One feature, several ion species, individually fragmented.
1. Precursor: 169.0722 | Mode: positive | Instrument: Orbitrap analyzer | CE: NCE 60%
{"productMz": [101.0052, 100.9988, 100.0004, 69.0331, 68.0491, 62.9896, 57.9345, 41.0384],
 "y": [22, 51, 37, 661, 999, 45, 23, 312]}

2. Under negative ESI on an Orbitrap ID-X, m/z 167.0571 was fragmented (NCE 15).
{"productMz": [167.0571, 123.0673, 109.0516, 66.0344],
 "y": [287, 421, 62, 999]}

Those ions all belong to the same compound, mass 168.0649 from 169.0722 as [M+H]+, 168.0644 from 167.0571 as [M-H]-.
Formula: C6H8N4O2
Fragments: from the [M-H]- precursor, 123.0673 C5H7N4-; 109.0516 C4H5N4-
Smiles: O=C(O)Cn1nnnc1C1CC1
